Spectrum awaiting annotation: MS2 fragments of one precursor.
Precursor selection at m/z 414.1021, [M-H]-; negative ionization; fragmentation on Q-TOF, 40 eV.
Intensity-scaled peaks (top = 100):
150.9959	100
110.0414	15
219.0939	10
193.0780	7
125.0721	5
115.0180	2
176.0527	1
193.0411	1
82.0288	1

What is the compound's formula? C21H19ClFN3O3. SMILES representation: O=C(CN1CCN(C(=O)c2cc3cc(Cl)ccc3o2)CC1)Nc1cccc(F)c1.
